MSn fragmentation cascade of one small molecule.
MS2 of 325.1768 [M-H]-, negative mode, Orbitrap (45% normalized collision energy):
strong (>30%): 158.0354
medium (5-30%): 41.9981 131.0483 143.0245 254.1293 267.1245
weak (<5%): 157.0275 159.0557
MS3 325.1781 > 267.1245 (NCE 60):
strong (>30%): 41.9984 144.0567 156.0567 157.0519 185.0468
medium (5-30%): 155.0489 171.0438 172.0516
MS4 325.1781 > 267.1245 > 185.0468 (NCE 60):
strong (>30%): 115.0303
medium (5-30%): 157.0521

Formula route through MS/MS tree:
C17H21N6O- -(C2H6N2)-> C15H15N4O- -(C6H10)-> C9H5N4O-
Formula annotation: C17H22N6O. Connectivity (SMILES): C1CC1C1CCN(C(=O)Nc2cccc(-c3nnnn3CC)c2)C1.
